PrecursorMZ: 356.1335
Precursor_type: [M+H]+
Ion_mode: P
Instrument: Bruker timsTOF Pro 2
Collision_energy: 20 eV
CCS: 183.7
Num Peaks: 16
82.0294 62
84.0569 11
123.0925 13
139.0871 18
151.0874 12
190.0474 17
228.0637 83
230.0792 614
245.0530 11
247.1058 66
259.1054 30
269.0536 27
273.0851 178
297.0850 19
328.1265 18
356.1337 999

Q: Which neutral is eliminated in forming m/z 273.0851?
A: C3H5N3
Q: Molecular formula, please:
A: C15H16F3N5O2
Q: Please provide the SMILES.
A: Cn1nncc1C(=O)NC1CCN(c2cccc(OC(F)(F)F)c2)C1
